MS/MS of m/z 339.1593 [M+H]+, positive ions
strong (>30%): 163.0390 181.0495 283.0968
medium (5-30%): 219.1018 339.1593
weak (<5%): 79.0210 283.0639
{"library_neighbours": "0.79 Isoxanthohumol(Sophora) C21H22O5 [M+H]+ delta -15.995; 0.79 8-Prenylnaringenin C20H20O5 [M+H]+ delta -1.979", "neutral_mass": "338.1518", "formula": "C21H22O4", "fragments": "283.0968 C17H15O4+, 219.1018 C13H15O3+, 163.0390 C9H7O3+", "neutral_losses": "C4H8 (butene) to 283.0968", "smiles": "COc1ccc(C(=O)C=Cc2ccc(O)cc2)c(O)c1CC=C(C)C", "name": "4-Hydroxyderricin", "main_family": "Apiaceae", "instrument": "Orbitrap ID-X", "collision_energy": "NCE 20"}
